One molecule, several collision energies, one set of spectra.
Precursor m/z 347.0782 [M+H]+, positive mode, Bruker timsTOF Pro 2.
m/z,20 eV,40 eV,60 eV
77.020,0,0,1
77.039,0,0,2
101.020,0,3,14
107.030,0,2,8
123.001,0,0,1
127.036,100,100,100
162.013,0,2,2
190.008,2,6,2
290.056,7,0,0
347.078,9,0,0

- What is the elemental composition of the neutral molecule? C16H12F2N4OS
- Write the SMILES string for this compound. CN(Cc1ccc(F)c(F)c1)C(=O)c1csc(-c2cnccn2)n1
